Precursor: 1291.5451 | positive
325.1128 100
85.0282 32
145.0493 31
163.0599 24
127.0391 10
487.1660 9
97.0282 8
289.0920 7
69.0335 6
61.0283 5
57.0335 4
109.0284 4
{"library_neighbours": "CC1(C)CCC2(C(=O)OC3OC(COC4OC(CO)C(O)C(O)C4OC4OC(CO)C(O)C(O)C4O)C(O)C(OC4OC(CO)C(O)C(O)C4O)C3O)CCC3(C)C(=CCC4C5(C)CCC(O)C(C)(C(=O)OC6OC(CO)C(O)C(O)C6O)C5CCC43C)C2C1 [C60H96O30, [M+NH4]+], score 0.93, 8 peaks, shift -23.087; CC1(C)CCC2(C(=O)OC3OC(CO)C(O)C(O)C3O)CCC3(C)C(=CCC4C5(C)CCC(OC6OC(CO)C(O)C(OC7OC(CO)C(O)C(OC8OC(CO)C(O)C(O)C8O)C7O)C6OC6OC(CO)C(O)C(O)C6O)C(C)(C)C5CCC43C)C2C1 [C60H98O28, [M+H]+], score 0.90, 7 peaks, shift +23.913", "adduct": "[M+H]+", "formula": "C56H90O33", "groups": "ester; alcohol; glycoside", "smiles": "C=C1CC23CCC4C(C)(C(=O)OC5OC(CO)C(O)C(OC6OC(CO)C(O)C(O)C6O)C5OC5OC(CO)C(O)C(O)C5O)CCCC4(C)C2CCC1(OC1OC(CO)C(O)C(OC2OC(CO)C(O)C(O)C2O)C1OC1OC(CO)C(O)C(O)C1O)C3", "name": "Rebaudioside m", "instrument": "Orbitrap ID-X, MSn scans merged into one pseudo-MS2", "collision_energy": "stepped or merged NCE 15/20/40/60"}
